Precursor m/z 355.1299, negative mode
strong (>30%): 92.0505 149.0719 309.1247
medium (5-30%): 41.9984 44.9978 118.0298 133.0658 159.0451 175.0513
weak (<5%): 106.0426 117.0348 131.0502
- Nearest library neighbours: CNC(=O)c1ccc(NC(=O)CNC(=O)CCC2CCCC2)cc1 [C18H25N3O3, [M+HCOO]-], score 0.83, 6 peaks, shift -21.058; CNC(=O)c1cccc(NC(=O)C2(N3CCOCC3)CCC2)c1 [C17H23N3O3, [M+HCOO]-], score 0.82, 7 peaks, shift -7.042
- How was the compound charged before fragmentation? [M+HCOO]-
- Determine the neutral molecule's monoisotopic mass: 310.1317
- Formulas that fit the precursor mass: C18H18N2O3 (-0.1 ppm), C16H20F2N2S (+0.6 ppm), C6H18F4N8S (+1.8 ppm); 20 CHNOPSFCl formulas within 5 ppm
- Based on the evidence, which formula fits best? C18H18N2O3
- MS2 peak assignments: 309.1247 C18H17N2O3-; 149.0719 C8H9N2O-; 92.0505 C6H6N-
- Can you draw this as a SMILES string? c12ccccc1OCCC2C(=O)Nc1cccc(C(=O)NC)c1
- Instrument: Orbitrap ID-X, MSn scans merged into one pseudo-MS2
- Energy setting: merged NCE 15/20/40/60
